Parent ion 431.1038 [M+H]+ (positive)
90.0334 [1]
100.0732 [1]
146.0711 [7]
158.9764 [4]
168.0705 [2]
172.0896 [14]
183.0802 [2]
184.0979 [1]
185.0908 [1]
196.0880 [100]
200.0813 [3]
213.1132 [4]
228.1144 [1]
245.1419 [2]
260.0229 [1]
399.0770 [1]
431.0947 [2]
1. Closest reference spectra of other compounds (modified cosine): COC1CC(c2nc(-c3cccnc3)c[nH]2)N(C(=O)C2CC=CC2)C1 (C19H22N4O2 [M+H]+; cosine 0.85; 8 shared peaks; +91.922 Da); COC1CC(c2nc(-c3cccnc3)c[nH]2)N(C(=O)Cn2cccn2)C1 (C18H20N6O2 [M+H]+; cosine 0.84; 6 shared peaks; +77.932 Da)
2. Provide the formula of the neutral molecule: C21H20Cl2N4O2
3. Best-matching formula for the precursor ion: C21H21Cl2N4O2+
4. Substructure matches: amide, methoxy, benzene ring, pyridine, pyrrolidine, imidazole, aryl chloride
5. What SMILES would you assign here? COC1CC(c2nc(-c3cccnc3)c[nH]2)N(C(=O)Cc2ccc(Cl)cc2Cl)C1
6. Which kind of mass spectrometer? Bruker timsTOF Pro 2
7. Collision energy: 40 eV
8. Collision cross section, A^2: 202.3
